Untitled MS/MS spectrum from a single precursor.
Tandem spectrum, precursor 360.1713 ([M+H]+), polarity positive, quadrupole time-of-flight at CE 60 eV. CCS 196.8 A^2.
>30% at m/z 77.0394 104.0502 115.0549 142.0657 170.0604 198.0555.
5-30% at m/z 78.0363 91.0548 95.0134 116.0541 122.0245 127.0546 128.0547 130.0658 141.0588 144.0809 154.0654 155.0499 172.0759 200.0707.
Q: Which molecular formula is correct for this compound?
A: C22H21N3O2
Q: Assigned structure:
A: NC1CN(C(=O)c2ccc(Oc3ccccc3)nc2)CC1c1ccccc1
